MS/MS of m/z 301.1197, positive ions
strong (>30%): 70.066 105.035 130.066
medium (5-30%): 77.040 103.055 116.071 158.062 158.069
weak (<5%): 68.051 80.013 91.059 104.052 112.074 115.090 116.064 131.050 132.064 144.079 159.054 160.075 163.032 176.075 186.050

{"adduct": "[M+H]+", "formula": "C16H16N2O4", "diagnostic_ions": "77.040 = phenyl, 70.066 = pyrrolinium (proline/pyrrolidine immonium)", "smiles": "O=C(O)C1CCCN1C(=O)Cc1cc(-c2ccccc2)on1", "instrument": "Bruker timsTOF Pro 2", "collision_energy": "40 eV", "ccs": "170.6"}
